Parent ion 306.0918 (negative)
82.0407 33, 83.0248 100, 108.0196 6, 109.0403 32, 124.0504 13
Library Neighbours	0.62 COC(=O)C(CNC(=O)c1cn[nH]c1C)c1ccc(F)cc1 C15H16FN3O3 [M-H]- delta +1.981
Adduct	[M-H]-
Formula	C14H17N3O3S
Fragments	124.0504 C5H6N3O-; 109.0403 C5H5N2O-; 83.0248 C3H3N2O-
Smiles	c1(C(=O)O)cc(CN2CCC(c3noc(C)n3)C2)c(C)s1
Instrument	Bruker timsTOF Pro 2
Collision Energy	60 eV
Ccs	170.7
